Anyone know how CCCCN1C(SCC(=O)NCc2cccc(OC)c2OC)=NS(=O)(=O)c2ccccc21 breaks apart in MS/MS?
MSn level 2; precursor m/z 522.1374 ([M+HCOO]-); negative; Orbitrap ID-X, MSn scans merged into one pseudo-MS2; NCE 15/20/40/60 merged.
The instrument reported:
TALL, over 30%: 41.9984,253.0648
MEDIUM, 5 to 30%: 44.9976,402.1489,476.1315
SHORT, up to 5%: 191.0815,346.0858
